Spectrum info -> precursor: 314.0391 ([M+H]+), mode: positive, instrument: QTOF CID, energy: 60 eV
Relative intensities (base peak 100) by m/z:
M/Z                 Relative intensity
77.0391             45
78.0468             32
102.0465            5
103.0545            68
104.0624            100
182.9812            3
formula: C13H16BrNO3
smiles: CC(C(=O)O)C(=O)N(C)C(C)c1ccccc1Br
